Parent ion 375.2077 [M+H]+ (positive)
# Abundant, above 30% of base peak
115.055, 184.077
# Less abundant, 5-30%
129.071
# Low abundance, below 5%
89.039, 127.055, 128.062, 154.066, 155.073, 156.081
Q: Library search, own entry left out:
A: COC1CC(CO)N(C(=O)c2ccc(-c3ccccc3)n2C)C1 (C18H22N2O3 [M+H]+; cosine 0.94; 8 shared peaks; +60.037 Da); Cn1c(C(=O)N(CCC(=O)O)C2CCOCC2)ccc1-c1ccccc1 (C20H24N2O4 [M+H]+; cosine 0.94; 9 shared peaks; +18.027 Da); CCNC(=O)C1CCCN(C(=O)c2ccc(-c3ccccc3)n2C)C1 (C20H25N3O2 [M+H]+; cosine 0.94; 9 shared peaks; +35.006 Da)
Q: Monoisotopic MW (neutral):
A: 374.1994
Q: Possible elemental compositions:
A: C11H25F3N8O3 (+0.7 ppm), C17H26N8S (+0.8 ppm), C24H26N2O2 (+2.7 ppm), C16H33F3N2S2 (-8.8 ppm), C22H25F3N2 (+9.2 ppm); 60 CHNOPSFCl formulas within 10 ppm
Q: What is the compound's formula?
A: C24H26N2O2
Q: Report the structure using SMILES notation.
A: Cn1c(C(=O)NCC2(c3ccccc3)CCOCC2)ccc1-c1ccccc1
Q: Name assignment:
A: 1-methyl-5-phenyl-N-[(4-phenyloxan-4-yl)methyl]-1H-pyrrole-2-carboxamide
Q: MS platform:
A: Bruker timsTOF Pro 2
Q: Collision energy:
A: 60 eV
Q: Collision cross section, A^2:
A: 195.6
